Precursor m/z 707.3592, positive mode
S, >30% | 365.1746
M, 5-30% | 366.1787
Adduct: [2M+Na]+
Formula: C19H23FN4O
Fragments: 365.1746 C19H23FN4NaO+
Instrument: Bruker timsTOF Pro 2
Collision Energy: 20 eV
Ccs: 256.2
